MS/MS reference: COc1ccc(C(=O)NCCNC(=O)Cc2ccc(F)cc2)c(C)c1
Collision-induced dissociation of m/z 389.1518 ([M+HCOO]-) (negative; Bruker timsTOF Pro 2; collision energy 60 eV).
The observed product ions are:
Large, over 30% | 106.042 [C7H6O-]; 109.047 [C7H6F-]; 121.065 [C8H9O-]; 121.069; 135.025 [C8H4FO-]; 162.057
Medium, 5 to 30% | 107.050 [C7H7O-]; 135.022; 162.069 [C10H10O2-]; 208.112; 208.117
Ion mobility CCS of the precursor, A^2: 193.4
